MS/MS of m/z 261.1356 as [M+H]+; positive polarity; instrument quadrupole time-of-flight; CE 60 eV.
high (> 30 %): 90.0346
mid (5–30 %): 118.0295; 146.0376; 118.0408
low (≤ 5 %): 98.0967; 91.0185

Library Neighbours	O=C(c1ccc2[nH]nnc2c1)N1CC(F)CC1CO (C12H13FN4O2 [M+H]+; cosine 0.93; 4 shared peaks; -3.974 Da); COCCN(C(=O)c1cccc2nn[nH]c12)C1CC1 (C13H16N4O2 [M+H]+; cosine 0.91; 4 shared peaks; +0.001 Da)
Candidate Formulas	C13H16N4O2 (+3.8 ppm), C10H20ClF3N2 (+6.2 ppm), C10H20N4O2S (-9.1 ppm); 12 CHNOPSFCl formulas within 10 ppm
Formula	C13H16N4O2
Precursor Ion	C13H17N4O2+
Groups	amide, alcohol, benzene ring, pyrrolidine
Smiles	CCC1(O)CCN(C(=O)c2ccc3[nH]nnc3c2)C1
